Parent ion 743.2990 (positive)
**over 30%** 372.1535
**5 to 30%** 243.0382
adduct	[2M+H]+
neutral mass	371.1457
formula	C17H20F3N3O3
instrument	Bruker timsTOF Pro 2
collision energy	40 eV
ccs	258.2
